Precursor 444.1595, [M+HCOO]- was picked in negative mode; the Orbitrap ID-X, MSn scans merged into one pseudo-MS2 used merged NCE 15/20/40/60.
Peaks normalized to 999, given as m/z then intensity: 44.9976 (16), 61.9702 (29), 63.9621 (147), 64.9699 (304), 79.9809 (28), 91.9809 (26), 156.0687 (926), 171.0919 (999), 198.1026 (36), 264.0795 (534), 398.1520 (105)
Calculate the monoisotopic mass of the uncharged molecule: 399.1617
Which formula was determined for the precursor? C22H26N3O5S-
Formula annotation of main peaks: 64.9699 HO2S-; 63.9621 O2S-
Chemical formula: C21H25N3O3S
Ring/double-bond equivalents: 11
Enter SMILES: COc1ccc(CCS(=O)(=O)NCCc2ccc(-c3ccnn3C)cc2)cc1
